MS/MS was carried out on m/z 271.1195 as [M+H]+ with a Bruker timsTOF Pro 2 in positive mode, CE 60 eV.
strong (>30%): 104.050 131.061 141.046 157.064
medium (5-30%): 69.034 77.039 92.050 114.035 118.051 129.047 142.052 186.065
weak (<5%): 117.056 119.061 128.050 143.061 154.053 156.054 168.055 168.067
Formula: C14H14N4O2
Smiles: C1(C(=O)Nc2ccccc2-n2ccc(C(N)=O)n2)CC1
